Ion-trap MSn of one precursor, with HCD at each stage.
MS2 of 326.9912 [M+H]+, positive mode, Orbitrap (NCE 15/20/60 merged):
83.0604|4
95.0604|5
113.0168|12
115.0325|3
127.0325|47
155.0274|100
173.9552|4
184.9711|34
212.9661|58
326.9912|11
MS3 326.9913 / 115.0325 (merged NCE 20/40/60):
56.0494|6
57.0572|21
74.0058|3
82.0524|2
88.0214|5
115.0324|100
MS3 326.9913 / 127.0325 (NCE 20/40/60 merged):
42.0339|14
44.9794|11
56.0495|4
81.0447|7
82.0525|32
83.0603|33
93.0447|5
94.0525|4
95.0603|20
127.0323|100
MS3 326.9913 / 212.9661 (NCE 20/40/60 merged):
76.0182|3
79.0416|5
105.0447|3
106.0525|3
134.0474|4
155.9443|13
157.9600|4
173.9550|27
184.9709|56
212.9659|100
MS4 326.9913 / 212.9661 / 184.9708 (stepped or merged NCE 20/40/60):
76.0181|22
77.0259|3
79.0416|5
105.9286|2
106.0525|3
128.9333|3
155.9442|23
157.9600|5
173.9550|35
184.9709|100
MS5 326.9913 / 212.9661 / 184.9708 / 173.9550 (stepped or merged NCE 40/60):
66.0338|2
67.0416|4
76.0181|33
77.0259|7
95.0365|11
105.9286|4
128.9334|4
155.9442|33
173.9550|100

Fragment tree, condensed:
C11H12BrN4OS+, minus C7H5BrN2O gives C4H7N2S+
C11H12BrN4OS+, minus C6H5BrN2O gives C5H7N2S+
C11H12BrN4OS+, minus C4H6N2S gives C7H6BrN2O+, minus CO gives C6H6BrN2+
1. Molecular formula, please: C11H11BrN4OS
2. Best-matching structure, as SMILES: Cn1ccnc1SCC(=O)Nc1ccc(Br)cn1
